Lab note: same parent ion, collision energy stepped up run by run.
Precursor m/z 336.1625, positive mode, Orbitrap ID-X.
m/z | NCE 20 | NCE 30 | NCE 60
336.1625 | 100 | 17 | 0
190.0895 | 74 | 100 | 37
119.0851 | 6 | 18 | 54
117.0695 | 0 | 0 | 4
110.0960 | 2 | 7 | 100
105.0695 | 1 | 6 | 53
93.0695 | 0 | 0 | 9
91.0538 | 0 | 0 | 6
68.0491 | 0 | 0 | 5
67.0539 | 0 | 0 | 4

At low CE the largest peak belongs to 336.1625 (C18H26NO3S+); by high CE, 110.0960 (C7H12N+) is largest.
{"adduct": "[M+H]+", "fragments": "190.0895 C8H16NO2S+; 119.0851 C9H11+; 110.0960 C7H12N+; 105.0695 C8H9+", "formula": "C18H25NO3S", "smiles": "CS(=O)(=O)C1CC2CCC(C1)N2C(=O)CCc1ccccc1C"}
